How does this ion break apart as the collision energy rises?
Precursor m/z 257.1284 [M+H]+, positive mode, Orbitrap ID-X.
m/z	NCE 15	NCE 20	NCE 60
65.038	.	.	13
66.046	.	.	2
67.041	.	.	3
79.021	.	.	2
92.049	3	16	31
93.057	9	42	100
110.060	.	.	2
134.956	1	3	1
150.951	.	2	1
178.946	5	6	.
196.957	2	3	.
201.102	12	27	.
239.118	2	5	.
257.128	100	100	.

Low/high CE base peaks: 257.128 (C15H17N2O2+) / 93.057 (C6H7N+).
Major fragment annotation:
201.102 C12H13N2O+, 93.057 C6H7N+, 92.049 C6H6N+, 65.038 C5H5+
Which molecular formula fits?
C15H16N2O2
What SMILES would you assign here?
CCC(=O)Nc1cccc(OCc2cccnc2)c1
